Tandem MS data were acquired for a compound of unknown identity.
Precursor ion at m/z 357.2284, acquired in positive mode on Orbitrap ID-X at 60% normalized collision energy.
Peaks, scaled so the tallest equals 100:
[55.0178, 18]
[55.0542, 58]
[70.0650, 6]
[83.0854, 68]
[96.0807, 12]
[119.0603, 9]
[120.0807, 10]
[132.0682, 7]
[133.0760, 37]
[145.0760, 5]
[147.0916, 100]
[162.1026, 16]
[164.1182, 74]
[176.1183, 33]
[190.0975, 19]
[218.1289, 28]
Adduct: [M+H]+
Formula: C20H28N4O2
Smiles: O=C(C1CN(C(=O)C2CCCCC2)C1)N1CCC(c2ccncn2)CC1
